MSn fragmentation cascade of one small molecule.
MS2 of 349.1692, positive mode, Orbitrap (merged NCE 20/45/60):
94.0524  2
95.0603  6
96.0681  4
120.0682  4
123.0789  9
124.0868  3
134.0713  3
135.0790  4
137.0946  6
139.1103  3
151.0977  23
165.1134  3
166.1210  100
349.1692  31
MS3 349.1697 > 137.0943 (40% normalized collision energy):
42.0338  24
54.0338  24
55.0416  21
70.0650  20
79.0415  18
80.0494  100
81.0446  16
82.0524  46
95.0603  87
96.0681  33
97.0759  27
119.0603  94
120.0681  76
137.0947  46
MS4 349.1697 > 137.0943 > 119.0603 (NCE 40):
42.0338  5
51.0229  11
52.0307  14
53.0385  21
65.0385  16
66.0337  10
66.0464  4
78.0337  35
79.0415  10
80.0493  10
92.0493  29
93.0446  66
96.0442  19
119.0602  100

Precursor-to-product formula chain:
C17H25N4O2S+ -(C10H14NO2S)-> C7H11N3+ -(H4N)-> C7H7N2+
- How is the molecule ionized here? [M+H]+
- Which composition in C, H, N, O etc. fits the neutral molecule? C17H24N4O2S
- Structural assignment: Cc1cc(C)c(S(=O)(=O)Nc2c(C)nc(N(C)C)nc2C)cc1C
